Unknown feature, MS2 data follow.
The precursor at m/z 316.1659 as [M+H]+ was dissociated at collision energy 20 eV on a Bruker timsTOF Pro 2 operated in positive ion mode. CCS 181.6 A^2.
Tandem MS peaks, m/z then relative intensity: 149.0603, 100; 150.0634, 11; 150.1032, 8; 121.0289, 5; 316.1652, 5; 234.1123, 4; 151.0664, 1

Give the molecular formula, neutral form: C17H21N3O3. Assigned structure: CCOc1ccc(C(=O)NC2CCOC2c2cnn(C)c2)cc1. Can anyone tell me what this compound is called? 4-ethoxy-N-[(2R,3S)-2-(1-methyl-1H-pyrazol-4-yl)oxolan-3-yl]benzamide.
